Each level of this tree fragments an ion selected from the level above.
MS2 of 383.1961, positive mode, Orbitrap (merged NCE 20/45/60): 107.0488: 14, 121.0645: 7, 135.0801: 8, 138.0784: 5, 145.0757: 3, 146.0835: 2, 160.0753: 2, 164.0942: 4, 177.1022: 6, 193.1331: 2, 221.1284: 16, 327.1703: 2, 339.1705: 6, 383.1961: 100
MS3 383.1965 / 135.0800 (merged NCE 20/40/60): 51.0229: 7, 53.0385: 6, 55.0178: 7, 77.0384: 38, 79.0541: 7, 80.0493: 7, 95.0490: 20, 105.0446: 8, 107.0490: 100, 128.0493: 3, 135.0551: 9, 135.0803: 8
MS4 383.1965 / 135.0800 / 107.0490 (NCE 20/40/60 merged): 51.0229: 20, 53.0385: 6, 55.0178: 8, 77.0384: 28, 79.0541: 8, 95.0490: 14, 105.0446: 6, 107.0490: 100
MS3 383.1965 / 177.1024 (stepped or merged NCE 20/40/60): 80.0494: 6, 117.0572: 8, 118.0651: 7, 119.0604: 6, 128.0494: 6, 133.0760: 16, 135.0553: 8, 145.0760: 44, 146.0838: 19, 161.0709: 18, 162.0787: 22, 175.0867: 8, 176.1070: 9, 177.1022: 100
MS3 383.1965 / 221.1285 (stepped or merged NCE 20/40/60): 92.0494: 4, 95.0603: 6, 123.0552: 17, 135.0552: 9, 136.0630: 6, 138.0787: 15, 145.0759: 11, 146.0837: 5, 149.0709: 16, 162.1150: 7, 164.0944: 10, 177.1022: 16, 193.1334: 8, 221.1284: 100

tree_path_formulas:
C22H27N2O4+, minus C13H16N2O3 gives C9H11O+, minus C2H4 gives C7H7O+
C22H27N2O4+, minus C12H14O3 gives C10H13N2O+
C22H27N2O4+, minus C10H10O2 gives C12H17N2O2+
1. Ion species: [M+H]+
2. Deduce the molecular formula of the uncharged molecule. C22H26N2O4
3. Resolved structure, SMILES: CCOc1ccc(CC(=O)Nc2ccc(N3CCCCC3=O)c(OC)c2)cc1
